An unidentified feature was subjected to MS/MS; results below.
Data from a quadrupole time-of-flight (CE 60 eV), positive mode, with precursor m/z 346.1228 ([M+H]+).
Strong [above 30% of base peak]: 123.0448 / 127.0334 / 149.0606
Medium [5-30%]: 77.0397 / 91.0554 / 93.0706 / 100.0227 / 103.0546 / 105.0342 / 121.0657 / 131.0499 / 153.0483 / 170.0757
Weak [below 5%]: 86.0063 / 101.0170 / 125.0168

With [M+H]+ as the ion type, we get M = 346.1228 - 1.0073 = 345.1155.
72 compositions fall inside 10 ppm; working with C17H19N3O3S (+2.4 ppm; RDBE 10).
Product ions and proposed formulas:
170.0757 C7H12N3S+, loss of C10H8O3
149.0606 C9H9O2+, loss of C8H11N3OS
127.0334 C5H7N2S+, loss of C12H13NO3
123.0448 C7H7O2+, loss of C10H13N3OS
121.0657 C8H9O+, loss of C9H11N3O2S
105.0342 C7H5O+, loss of C10H15N3O2S
93.0706 C7H9+, loss of C10H11N3O3S
91.0554 C7H7+, loss of C10H13N3O3S; benzyl/tropylium
77.0397 C6H5+, loss of C11H15N3O3S; phenyl
Fragmentation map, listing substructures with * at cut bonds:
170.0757 *N1CCN(c2nccs2)CC1
149.0606 *Cc1ccc2c(c1)OCCO2
Correct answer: O=C(Cc1ccc2c(c1)OCCO2)N1CCN(c2nccs2)CC1 with formula C17H19N3O3S
Alternative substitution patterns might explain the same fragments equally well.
